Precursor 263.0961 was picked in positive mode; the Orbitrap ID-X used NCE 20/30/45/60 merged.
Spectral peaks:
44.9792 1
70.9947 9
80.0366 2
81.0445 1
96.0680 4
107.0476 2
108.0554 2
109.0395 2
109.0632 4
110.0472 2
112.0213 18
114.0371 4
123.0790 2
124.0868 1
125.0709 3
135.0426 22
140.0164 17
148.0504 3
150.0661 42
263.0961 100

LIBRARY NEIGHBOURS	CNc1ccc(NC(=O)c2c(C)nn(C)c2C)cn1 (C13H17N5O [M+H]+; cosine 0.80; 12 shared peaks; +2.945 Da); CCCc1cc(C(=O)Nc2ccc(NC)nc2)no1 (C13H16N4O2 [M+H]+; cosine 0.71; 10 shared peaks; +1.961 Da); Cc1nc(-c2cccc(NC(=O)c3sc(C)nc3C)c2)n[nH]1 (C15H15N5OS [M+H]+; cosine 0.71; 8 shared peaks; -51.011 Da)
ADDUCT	[M+H]+
FORMULA	C12H14N4OS
PRECURSOR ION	C12H15N4OS+
SMILES	CNc1ccc(NC(=O)c2sc(C)nc2C)cn1
